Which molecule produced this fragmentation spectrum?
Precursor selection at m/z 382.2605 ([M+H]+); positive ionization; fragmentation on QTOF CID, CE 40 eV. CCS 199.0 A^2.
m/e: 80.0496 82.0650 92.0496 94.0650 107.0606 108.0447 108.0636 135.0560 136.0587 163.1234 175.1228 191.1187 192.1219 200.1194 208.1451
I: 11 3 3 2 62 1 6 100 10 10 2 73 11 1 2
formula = C22H31N5O
smiles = CCC(C)n1ncc(C(=O)NC2CCN(Cc3cccnc3)CC2)c1C1CC1
name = 1-(butan-2-yl)-5-cyclopropyl-N-{1-[(pyridin-3-yl)methyl]piperidin-4-yl}-1H-pyrazole-4-carboxamide
